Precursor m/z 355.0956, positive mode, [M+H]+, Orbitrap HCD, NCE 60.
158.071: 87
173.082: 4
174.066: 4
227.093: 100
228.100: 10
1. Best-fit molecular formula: C18H15ClN4O2
2. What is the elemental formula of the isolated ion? C18H16ClN4O2+
3. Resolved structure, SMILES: CC(Oc1cccc(Cl)c1)c1nc(-c2ccc3ncn(C)c3c2)no1
4. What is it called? 6-{5-[1-(3-CHLOROPHENOXY)ETHYL]-1,2,4-OXADIAZOL-3-YL}-1-METHYL-1H-1,3-BENZODIAZOLE
